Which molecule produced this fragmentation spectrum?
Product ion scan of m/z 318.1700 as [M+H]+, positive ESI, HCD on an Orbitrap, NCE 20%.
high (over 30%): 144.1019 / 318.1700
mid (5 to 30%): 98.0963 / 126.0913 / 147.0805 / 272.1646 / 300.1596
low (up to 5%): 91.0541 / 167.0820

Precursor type [M+H]+; M(neutral) = 318.1700 - 1.0073 = 317.1627 Da.
Within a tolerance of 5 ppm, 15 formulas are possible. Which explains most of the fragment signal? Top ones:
C18H23NO4 0.0 ppm, 99%
C9H25FN5O4P -0.3 ppm, 91%
C8H21F2N7O4 +1.3 ppm, 91%
C11H23N7O2S -2.1 ppm, 95%
best_formula=C18H23NO4 ppm_error=0.0 rdbe=8
Explaining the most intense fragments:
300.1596 C18H22NO3+, loss of water (H2O)
272.1646 C17H22NO2+, loss of formic acid (or H2O + CO) (CH2O2)
147.0805 C10H11O+, loss of C8H13NO3
144.1019 C7H14NO2+, loss of C11H10O2
126.0913 C7H12NO+, loss of C11H12O3
98.0963 C6H12N+, loss of C12H12O4
Substructure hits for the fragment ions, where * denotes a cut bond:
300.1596 *C(=O)C1CC(C)CN(C(=O)Cc2ccc3c(c2)CCCO3)C1
272.1646 *C1CC(C)CN(C(=O)Cc2ccc3c(c2)CCCO3)C1
147.0805 *Cc1ccc2c(c1)CCCO2
144.1019 *N1CC(C)CC(C(=O)O)C1
ID: c1c(CC(=O)N2CC(C)CC(C(=O)O)C2)ccc2c1CCCO2  FORMULA: C18H23NO4
